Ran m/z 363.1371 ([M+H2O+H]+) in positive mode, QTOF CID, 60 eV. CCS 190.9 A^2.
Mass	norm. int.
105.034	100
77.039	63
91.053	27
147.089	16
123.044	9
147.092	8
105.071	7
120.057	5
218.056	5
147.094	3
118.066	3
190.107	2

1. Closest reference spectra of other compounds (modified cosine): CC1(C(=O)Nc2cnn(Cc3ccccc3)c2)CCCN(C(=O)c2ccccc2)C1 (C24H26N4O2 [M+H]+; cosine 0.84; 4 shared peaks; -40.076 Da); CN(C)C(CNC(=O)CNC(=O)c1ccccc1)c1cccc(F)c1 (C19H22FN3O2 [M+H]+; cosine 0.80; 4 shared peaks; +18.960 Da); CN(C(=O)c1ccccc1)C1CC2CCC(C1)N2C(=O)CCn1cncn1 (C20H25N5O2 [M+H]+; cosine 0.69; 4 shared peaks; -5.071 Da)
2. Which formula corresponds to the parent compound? C18H20N2O3S
3. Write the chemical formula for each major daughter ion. 147.092 C9H11N2+; 120.057 C8H8O+; 118.066 C8H8N+; 105.071 C8H9+; 105.034 C7H5O+; 91.053 C7H7+; 77.039 C6H5+
4. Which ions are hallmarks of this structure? 77.039 = phenyl
5. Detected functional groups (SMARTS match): sulfonamide, benzene ring
6. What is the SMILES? CCOc1ccc(S(=O)(=O)N2CCN=C2c2ccccc2)cc1C
7. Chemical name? 1-(4-ethoxy-3-methylbenzenesulfonyl)-2-phenyl-4,5-dihydro-1H-imidazole
